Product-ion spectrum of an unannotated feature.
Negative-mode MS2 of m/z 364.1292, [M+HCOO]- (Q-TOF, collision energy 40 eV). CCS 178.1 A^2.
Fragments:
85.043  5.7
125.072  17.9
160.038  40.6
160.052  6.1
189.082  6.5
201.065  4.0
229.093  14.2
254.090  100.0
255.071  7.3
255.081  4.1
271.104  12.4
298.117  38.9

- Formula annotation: C14H17F4N3O
- Proposed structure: FC(F)(F)c1ccccc1N1CCC(NC(=O)NCCF)C1
